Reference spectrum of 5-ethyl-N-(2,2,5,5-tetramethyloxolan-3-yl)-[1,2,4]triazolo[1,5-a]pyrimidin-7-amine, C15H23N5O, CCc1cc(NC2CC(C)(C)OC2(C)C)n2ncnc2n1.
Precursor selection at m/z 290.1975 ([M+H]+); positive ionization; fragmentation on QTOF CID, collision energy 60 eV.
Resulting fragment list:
large (30-100%): [123.067	163.099	164.094]
medium (5-30%): [67.030	95.036	96.056	122.072	134.058	137.083	148.075	149.071	176.094]
